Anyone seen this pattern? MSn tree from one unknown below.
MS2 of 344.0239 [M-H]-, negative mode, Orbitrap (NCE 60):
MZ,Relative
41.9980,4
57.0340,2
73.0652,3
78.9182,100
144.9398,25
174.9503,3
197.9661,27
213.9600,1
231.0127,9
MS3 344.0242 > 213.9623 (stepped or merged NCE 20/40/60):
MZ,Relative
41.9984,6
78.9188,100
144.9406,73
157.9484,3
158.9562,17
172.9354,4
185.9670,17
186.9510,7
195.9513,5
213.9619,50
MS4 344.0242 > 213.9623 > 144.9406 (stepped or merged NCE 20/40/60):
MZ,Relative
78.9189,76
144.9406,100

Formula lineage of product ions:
C12H15BrN3O4- -(C6H10O3)-> C6H5BrN3O- -(C3H3NO)-> C3H2BrN2-
Q: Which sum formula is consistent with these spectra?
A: C12H16BrN3O4
Q: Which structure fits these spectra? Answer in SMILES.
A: CC(C)(C)OC(=O)N1CCn2c(nc(Br)c2C(=O)O)C1
Q: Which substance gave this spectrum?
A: 2-bromo-7-(tert-butoxycarbonyl)-5,6,7,8-tetrahydroimidazo[1,2-a]pyrazine-3-carboxylic acid
